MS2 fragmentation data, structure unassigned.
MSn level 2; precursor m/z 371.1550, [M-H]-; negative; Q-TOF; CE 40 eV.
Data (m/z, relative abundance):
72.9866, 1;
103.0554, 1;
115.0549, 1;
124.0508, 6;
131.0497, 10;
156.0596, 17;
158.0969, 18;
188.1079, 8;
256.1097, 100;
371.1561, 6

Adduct [M-H]- -> M = 371.1550 + 1.0073 = 372.1623 Da
Only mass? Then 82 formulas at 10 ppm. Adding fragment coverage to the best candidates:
C19H24N4O2S +0.8 ppm, 100%
C12H24N10S2 -1.1 ppm, 100%
C14H25ClN8S +3.0 ppm, 100%
Candidates C19H24N4O2S and C12H24N10S2 share identical fragment coverage; final call C19H24N4O2S (+0.8 ppm, RDBE 10).
Top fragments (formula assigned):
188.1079 C12H14NO-, loss of C7H9N3OS
158.0969 C11H12N-, loss of C8H11N3O2S
156.0596 C6H10N3S-, loss of C13H13NO2
131.0497 C9H7O-, loss of C10H16N4OS
Rough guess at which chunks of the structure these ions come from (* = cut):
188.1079 *N1CCOC2(CCc3ccccc32)C1
156.0596 *Nc1nnc(CCCC)s1
131.0497 *OC1(*)CCc2ccccc21
The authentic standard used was N-(5-butyl-1,3,4-thiadiazol-2-yl)-2,3-dihydrospiro[indene-1,2'-morpholine]-4'-carboxamide, C19H24N4O2S, SMILES CCCCc1nnc(NC(=O)N2CCOC3(CCc4ccccc43)C2)s1.
